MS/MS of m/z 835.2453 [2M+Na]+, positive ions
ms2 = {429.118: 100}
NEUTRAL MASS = 406.1277
FORMULA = C21H18N4O5
INSTRUMENT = Bruker timsTOF Pro 2
COLLISION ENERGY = 20/40/60 eV combined
CCS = 276.3
